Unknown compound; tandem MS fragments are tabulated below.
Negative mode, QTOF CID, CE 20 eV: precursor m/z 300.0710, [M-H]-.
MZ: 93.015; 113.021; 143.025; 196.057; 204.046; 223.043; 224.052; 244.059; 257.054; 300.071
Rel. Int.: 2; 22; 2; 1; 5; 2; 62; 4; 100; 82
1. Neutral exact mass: 301.0775
2. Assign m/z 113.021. C6H3F2-
3. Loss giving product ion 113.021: C8H5N5O
4. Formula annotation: C14H9F2N5O
5. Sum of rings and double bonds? 12
6. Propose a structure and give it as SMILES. O=C(Nc1ccccc1-c1nn[nH]n1)c1cc(F)ccc1F
